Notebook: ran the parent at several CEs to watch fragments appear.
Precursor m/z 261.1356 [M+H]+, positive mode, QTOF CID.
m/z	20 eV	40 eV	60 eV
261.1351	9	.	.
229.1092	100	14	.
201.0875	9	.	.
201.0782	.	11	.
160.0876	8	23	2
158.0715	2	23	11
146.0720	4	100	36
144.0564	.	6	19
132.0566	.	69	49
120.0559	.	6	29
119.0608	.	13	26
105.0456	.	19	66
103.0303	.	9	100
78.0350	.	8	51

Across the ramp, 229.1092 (C12H13N4O+) is the base peak at the low end and 103.0303 (C6H3N2+) at the high end.
1. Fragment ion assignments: 229.1092 C12H13N4O+; 201.0782 C10H9N4O+; 160.0876 C9H10N3+; 158.0715 C9H8N3+; 146.0720 C8H8N3+; 144.0564 C8H6N3+; 132.0566 C7H6N3+; 120.0559 C6H6N3+
2. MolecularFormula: C13H16N4O2
3. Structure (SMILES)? n1cccc(C#N)c1N1CCCN(C(=O)OC)CC1
